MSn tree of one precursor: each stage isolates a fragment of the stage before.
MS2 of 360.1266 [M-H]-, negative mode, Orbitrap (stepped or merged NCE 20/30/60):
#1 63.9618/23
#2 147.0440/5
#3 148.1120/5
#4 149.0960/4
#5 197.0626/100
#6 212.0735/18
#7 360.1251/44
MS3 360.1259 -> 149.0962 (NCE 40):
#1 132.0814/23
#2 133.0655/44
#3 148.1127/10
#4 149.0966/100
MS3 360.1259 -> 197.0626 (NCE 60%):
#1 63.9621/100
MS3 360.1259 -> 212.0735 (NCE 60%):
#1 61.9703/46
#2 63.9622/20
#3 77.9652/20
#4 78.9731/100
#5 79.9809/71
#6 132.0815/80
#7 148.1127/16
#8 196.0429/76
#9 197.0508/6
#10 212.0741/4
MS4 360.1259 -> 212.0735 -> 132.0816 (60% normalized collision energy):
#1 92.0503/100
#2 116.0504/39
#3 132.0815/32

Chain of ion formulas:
C19H22NO4S- -(C9H8O2)-> C10H14NO2S- -(CH4O2S)-> C9H10N-
FORMULA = C19H23NO4S
NAME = ((4-(tert-butyl)phenyl)sulfonyl)phenylalanine
SMILES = CC(C)(C)c1ccc(S(=O)(=O)NC(Cc2ccccc2)C(=O)O)cc1
